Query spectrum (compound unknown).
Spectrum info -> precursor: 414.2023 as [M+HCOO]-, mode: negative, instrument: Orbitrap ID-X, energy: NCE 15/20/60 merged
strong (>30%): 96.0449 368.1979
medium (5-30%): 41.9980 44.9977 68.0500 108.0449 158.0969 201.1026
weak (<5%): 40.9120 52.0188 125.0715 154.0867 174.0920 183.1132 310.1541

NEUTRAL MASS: 369.2052
DIAGNOSTIC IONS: 41.9980 = cyanate
FORMULA: C21H27N3O3
RDBE: 10
SMILES: CCc1cccc2c(CC(=O)N3CCC4(CC3)NC(=O)C(CC)O4)c[nH]c12
